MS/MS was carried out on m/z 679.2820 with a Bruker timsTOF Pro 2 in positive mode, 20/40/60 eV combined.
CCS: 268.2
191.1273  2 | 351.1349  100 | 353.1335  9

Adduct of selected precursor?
[2M+Na]+
Molecular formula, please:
C15H24N2O4S
For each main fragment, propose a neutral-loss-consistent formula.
351.1349 C15H24N2NaO4S+
Structure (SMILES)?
Cc1cc(CS(=O)(=O)C(C)C(=O)NCC2CCCCC2)no1
